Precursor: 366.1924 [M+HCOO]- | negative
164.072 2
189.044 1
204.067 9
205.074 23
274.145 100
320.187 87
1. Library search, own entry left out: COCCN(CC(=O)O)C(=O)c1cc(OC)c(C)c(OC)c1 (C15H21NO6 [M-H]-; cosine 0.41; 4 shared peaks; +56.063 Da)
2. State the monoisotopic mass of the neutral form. 321.1940
3. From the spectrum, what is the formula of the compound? C18H27NO4
4. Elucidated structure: O=C(NCC1(O)CC(OCC)C1(C)C)c1ccc(C)c(OC)c1
5. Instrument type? Bruker timsTOF Pro 2
6. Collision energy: stepped 20/40/60 eV
7. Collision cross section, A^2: 194.3
